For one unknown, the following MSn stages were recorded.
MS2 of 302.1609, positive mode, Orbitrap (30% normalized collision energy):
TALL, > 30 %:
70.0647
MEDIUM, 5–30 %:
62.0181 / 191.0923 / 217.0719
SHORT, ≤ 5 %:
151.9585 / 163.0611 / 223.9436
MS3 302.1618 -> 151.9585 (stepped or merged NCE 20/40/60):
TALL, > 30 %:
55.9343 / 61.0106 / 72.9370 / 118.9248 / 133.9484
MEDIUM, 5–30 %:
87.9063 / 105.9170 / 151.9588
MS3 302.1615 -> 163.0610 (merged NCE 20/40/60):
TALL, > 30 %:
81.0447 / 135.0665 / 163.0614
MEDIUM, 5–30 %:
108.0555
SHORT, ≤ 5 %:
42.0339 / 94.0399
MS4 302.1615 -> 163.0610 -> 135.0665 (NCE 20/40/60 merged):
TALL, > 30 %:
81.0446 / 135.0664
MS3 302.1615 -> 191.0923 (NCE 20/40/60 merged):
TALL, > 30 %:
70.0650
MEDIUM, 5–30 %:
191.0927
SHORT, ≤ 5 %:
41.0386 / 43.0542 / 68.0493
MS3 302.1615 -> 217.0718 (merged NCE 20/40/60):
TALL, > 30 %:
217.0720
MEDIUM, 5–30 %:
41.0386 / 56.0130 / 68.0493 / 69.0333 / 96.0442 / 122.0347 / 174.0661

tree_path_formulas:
C15H20N5O2+ -(C8H13NO)-> C7H7N4O+ -(CO)-> C6H7N4+
C15H20N5O2+ -(C6H9NO)-> C9H11N4O+
C15H20N5O2+ -(C5H11N)-> C10H9N4O2+
Question: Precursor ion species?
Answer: [M+H]+
Question: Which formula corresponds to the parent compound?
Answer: C15H19N5O2
Question: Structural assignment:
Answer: N#Cc1nccnc1OC1CCN(C(=O)NC2CCCC2)C1
